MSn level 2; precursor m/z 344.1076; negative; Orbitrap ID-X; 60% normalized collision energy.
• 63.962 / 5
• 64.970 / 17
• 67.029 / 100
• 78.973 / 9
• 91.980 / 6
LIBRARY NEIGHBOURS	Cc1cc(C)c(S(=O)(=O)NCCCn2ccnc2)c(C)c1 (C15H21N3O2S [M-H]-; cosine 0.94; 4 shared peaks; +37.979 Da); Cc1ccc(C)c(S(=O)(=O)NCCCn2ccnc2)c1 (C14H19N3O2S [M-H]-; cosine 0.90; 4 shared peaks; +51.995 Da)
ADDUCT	[M-H]-
FORMULA	C17H19N3O3S
FRAGMENTS	67.029 C3H3N2-, 64.970 HO2S-, 63.962 O2S-
SMILES	Cc1cccc(CS(=O)(=O)NCC(c2ccco2)n2cccn2)c1
